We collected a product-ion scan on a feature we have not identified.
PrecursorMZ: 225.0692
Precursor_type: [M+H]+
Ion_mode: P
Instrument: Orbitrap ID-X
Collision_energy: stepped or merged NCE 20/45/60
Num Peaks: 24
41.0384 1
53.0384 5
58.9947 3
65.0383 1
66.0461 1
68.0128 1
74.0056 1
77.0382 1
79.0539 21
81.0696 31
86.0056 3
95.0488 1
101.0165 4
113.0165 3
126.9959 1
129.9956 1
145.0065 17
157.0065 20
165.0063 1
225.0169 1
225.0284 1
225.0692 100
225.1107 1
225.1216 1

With [M+H]+ as the ion type, we get M = 225.0692 - 1.0073 = 224.0619.
There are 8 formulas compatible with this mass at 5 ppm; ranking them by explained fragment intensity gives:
C10H12N2O2S -0.1 ppm, 99%
C8H14FO4P +2.5 ppm, 91%
C10H9F5 -2.3 ppm, 85%
m/z 86.0056 -> C3H4NS+ (from C10H12N2O2S); no match within C8H14FO4P.
Formula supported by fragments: C10H12N2O2S, -0.1 ppm, RDBE 6.
Key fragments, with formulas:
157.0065 C5H5N2O2S+, loss of C5H8
145.0065 C4H5N2O2S+, loss of C6H8
81.0696 C6H9+, loss of C4H4N2O2S
79.0539 C6H7+, loss of C4H6N2O2S
53.0384 C4H5+, loss of C6H8N2O2S
Product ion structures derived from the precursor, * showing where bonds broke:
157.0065 *CN(*)c1ncc(C(=O)O)s1
145.0065 *N(*)c1ncc(C(=O)O)s1
81.0696 *CC1CCC(*)C1
79.0539 *CC1CCC(*)C1
Assigned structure O=C(O)c1cnc(N2CC3CCC2C3)s1; molecular formula C10H12N2O2S.
